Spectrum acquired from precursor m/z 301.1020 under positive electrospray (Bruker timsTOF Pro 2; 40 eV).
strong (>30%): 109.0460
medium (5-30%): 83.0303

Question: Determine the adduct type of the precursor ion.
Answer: [M+H]+
Question: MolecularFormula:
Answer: C13H17FN2O3S
Question: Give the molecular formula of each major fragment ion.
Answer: 109.0460 C7H6F+
Question: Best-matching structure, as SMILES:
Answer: CN1CC(NS(=O)(=O)Cc2cccc(F)c2)CCC1=O
